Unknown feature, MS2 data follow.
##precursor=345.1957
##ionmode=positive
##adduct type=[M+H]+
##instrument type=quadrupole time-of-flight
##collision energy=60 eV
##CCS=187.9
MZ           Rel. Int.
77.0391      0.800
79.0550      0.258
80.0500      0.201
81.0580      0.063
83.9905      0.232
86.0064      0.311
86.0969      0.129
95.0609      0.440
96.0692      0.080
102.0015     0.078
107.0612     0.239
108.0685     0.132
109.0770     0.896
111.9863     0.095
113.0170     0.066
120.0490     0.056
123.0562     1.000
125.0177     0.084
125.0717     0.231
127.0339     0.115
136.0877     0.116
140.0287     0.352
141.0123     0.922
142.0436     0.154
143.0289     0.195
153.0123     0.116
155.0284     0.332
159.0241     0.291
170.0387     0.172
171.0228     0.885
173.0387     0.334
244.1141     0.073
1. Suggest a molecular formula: C15H28N4O3S
2. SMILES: CCN(CC)S(=O)(=O)c1c(C)nn(CC(=O)NC(C)(C)C)c1C
